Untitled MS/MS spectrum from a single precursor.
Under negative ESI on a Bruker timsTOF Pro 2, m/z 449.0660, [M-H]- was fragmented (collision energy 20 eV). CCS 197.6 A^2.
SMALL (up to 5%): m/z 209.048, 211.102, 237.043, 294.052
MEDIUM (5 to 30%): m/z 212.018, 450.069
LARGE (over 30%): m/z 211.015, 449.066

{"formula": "C20H17ClF2N4O2S", "smiles": "c1(F)ccc(-c2csc(NC(=O)CN(C)CC(=O)Nc3ccccc3Cl)n2)cc1F", "name": "2-({[(2-chlorophenyl)carbamoyl]methyl}(methyl)amino)-N-[4-(3,4-difluorophenyl)-1,3-thiazol-2-yl]acetamide"}
